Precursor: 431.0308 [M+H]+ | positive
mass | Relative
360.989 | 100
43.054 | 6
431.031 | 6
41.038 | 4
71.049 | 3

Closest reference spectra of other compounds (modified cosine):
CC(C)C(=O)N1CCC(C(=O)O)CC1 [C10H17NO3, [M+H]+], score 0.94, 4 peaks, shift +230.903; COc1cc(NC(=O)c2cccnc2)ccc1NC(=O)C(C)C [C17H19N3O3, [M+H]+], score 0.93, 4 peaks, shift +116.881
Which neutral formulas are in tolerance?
C17H14Cl2F2N4OS (+0.4 ppm), C17H7F5N2O6 (+2.5 ppm), C12H9Cl2F5N8 (-2.8 ppm), C23H8F6S (-3.6 ppm); 176 CHNOPSFCl formulas within 5 ppm
Which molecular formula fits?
C17H14Cl2F2N4OS
Can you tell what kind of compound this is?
Pyrazoles
Structure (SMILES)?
CC(C)C(=O)Nc1ncc(-c2cc(C(F)F)nn2-c2c(Cl)cccc2Cl)s1
Compound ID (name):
BMS-5
Which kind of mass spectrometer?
Orbitrap ID-X
Collision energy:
NCE 30%
